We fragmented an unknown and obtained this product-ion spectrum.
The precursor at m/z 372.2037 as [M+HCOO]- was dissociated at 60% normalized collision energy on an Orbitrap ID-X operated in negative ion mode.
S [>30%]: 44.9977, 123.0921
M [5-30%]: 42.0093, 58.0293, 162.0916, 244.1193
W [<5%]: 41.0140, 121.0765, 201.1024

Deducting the [M+HCOO]- adduct from the precursor gives 372.2037 - 44.9982 = 327.2055 Da.
5 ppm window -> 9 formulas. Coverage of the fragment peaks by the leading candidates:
C18H33NS2 +0.2 ppm, 54%
C18H25N5O -1.3 ppm, 100%
C10H27ClFN9 -2.1 ppm, 59%
C13H25F4N5 +2.7 ppm, 94%
C15H26FN5O2 -4.8 ppm, 93%
Final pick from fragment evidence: C18H25N5O, at -1.3 ppm, RDBE 9.
Observed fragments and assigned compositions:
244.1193 C12H14N5O-, loss of C7H12O2
162.0916 C10H12NO-, loss of C9H14N4O2
58.0293 C2H4NO-, loss of C17H22N4O2
Suggested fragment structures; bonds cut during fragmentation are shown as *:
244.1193 *n1nnnc1CNC(=O)CCCc1ccccc1
162.0916 *NC(=O)CCCc1ccccc1
Correct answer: C1CCCCC1n1nnnc1CNC(=O)CCCc1ccccc1 with formula C18H25N5O
